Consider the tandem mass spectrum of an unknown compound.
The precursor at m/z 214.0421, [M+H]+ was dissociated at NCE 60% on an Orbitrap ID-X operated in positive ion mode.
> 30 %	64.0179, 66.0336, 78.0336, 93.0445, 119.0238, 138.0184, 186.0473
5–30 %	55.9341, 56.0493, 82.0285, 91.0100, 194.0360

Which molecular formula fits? C8H5F2N3O2. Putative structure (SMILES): O=C(O)c1ccc2nnc(C(F)F)n2c1.
